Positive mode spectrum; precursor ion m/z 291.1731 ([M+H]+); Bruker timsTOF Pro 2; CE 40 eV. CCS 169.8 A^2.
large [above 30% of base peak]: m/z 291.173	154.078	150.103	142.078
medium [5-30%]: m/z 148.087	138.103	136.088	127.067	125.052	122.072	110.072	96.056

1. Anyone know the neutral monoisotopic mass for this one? 290.1655
2. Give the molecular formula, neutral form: C14H19FN6
3. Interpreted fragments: 154.078 C7H9FN3+; 150.103 C8H12N3+; 148.087 C8H10N3+; 142.078 C6H9FN3+; 96.056 C4H6N3+
4. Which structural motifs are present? piperidine, pyrazole, pyrimidine, aryl fluoride
5. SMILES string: C1CN(c2nc(C)nc(C)c2F)CCC1c1cc(N)[nH]n1
